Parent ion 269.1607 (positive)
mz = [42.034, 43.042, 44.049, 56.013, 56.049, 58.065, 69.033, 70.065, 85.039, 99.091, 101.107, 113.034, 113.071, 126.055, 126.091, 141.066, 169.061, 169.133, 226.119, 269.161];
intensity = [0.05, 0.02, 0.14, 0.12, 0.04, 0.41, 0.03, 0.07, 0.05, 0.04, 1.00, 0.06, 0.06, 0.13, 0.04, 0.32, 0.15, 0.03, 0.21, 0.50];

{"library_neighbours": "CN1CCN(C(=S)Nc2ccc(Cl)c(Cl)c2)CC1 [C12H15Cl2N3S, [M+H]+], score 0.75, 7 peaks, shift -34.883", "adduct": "[M+H]+", "formula": "C12H20N4O3", "fragments": "226.119 C10H16N3O3+, 169.061 C7H9N2O3+, 141.066 C6H9N2O2+, 126.055 C6H8NO2+, 101.107 C5H13N2+, 58.065 C3H8N+, 56.013 C2H2NO+, 44.049 C2H6N+", "smiles": "C1CN(C(=O)CCCN2C(=O)CNC2=O)CCN1C", "instrument": "Orbitrap ID-X, MSn scans merged into one pseudo-MS2", "collision_energy": "stepped or merged NCE 20/30/40/60"}
